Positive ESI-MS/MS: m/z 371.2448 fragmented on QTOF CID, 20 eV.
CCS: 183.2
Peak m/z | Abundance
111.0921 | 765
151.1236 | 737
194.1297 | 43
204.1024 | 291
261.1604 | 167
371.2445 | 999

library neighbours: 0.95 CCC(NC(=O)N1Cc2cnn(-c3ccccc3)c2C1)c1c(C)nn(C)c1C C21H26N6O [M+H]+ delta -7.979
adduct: [M+H]+
neutral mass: 370.2369
formula: C21H30N4O2
precursor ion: C21H31N4O2+
smiles: CCC(NC(=O)N1CCC(c2ccc(OC)cc2)C1)c1c(C)nn(C)c1C
